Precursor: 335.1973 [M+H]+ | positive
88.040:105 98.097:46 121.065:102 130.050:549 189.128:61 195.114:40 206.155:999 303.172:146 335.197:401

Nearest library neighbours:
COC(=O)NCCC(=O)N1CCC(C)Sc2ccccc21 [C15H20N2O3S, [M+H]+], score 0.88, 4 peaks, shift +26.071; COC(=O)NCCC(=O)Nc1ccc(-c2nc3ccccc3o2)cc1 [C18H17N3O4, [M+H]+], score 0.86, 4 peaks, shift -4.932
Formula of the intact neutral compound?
C18H26N2O4
Losses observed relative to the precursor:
CH4O (methanol) to 303.172
Proposed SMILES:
COC(=O)NCCC(=O)N1CCCCCC1c1ccc(OC)cc1
Instrument:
Bruker timsTOF Pro 2
CE:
20 eV
Collision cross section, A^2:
180.7
